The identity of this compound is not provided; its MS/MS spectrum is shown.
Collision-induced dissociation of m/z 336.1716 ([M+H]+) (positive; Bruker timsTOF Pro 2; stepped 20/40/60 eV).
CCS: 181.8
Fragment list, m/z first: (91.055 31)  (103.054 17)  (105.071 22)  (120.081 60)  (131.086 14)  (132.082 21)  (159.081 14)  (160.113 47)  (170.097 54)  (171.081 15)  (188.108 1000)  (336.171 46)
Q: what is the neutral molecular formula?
C20H21N3O2
Best-matching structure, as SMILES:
O=C1CCCN1CC(NCc1nc2ccccc2o1)c1ccccc1
